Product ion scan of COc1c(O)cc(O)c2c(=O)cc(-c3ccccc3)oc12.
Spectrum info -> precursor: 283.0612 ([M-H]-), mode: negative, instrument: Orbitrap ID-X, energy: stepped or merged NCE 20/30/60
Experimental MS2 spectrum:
strong (>30%): 268.036 283.060
medium (5-30%): 110.001 163.003 165.990
weak (<5%): 135.008 139.055 184.052
